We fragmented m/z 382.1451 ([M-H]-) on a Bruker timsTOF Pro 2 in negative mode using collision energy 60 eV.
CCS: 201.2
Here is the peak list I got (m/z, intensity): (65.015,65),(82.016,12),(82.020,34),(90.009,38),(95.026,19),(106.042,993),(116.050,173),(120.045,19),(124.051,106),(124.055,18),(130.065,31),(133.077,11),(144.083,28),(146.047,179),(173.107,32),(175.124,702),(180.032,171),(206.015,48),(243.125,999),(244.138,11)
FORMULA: C18H21N7OS
SMILES: Cc1[nH]ncc1-c1nnc(NC(=O)N2Cc3ccccc3N(C)CC2C)s1
